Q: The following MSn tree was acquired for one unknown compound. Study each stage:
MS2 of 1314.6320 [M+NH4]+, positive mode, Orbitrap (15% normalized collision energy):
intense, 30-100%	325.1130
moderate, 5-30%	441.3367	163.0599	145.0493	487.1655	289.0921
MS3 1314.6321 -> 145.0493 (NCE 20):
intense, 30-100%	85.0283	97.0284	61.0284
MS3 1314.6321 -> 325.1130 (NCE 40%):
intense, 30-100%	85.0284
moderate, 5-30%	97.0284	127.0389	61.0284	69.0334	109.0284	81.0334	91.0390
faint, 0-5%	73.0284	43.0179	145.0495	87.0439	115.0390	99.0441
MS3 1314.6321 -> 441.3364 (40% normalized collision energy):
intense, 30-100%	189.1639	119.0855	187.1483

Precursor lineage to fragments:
C60H100NO30+ -(C54H91NO26)-> C6H9O4+
C60H100NO30+ -(C48H79NO20)-> C12H21O10+
FORMULA	C60H96O30
NP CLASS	Terpenoids / Triterpenoids
SMILES	CC12CCC(O)C(C)(C(=O)OC3OC(CO)C(O)C(O)C3O)C1CCC1(C)C2CC=C2C3CC(C)(C)CCC3(C(=O)OC3OC(COC4OC(CO)C(O)C(O)C4OC4OC(CO)C(O)C(O)C4O)C(O)C(OC4OC(CO)C(O)C(O)C4O)C3O)CCC21C
REPORTED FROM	Gypsophila vaccaria, Gypsophila arabica
